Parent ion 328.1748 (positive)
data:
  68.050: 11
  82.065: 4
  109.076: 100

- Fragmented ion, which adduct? [M+H]+
- Neutral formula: C15H20F3N5
- Major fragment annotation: 109.076 C6H9N2+, 82.065 C5H8N+, 68.050 C4H6N+
- Which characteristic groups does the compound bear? secondary amine, imidazole, pyrazole, trifluoromethyl
- Compound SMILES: Cc1nn(C)cc1CNCC1CCc2nc(C(F)(F)F)cn2C1
- Which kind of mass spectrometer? Bruker timsTOF Pro 2
- CE: 60 eV
- Collision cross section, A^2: 166.9
